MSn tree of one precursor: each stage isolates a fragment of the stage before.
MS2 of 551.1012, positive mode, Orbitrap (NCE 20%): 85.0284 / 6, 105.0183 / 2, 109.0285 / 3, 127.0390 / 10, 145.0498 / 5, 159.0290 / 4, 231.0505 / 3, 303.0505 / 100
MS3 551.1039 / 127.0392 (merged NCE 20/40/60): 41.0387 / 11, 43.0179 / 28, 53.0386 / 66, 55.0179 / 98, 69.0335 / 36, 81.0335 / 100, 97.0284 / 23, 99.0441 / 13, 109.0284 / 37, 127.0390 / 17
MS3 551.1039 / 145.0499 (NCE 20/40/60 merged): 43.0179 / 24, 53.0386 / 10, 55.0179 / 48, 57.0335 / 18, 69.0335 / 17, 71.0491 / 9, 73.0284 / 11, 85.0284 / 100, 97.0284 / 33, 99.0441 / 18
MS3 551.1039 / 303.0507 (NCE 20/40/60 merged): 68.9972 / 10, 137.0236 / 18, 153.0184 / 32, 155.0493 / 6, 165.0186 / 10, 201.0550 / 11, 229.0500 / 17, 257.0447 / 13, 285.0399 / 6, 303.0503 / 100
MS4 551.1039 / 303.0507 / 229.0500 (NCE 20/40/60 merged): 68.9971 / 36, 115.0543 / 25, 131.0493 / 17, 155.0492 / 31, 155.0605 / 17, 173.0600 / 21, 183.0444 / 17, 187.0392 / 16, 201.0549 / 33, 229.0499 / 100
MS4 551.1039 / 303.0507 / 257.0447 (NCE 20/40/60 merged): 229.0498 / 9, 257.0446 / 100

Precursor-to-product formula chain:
C24H23O15+, minus C18H16O12 gives C6H7O3+
C24H23O15+, minus C18H14O11 gives C6H9O4+
C24H23O15+, minus C9H12O8 gives C15H11O7+, minus CH2O2 gives C14H9O5+
Q: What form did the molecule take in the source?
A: [M+H]+
Q: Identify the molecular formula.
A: C24H22O15
Q: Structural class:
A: Phenylpropanoids and polyketides > Flavonoids > Flavonoid glycosides
Q: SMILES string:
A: O=C(O)CC(=O)OCC1OC(Oc2c(-c3ccc(O)c(O)c3)oc3cc(O)cc(O)c3c2=O)C(O)C(O)C1O
Q: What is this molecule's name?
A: Quercetin 3-O-malonylglucoside
Q: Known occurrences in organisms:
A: Morus alba
